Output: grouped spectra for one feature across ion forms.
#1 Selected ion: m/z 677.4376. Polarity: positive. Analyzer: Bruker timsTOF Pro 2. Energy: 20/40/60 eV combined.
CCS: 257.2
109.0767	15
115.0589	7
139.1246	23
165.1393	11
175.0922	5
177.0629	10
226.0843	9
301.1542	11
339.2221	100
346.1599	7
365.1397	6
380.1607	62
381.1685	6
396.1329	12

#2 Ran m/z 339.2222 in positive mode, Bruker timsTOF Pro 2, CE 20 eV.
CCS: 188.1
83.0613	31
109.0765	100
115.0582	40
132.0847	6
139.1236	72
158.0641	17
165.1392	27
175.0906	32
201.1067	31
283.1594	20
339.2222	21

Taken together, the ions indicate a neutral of 338.2152 from 677.4376 as [2M+H]+; 338.2149 from 339.2222 as [M+H]+.
Question: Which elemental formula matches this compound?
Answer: C17H30N4OS
Question: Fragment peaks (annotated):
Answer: from the [2M+H]+ precursor, 339.2221 C17H31N4OS+, 165.1393 C10H17N2+, 139.1246 C8H15N2+, 115.0589 C6H11S+, 109.0767 C6H9N2+
Question: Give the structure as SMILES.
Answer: c1(C(C)NC(=O)NCC2(C)CCCS2)cn(C(C)(C)C)nc1C
